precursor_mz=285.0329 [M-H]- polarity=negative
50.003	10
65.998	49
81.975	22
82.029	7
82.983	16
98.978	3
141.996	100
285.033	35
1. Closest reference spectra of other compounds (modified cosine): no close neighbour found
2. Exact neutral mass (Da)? 286.0412
3. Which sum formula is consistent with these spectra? C14H10N2O3S
4. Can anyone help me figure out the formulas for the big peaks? 141.996 C5H4NO2S-; 82.983 C3HNS-; 81.975 C3NS-
5. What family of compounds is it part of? Indoles and derivatives / Indolecarboxylic acids and derivatives
6. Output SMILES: COC(=O)c1csc(C(=O)c2c[nH]c3ccccc23)n1
7. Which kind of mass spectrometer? Orbitrap ID-X
8. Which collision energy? NCE 20/30/60 merged
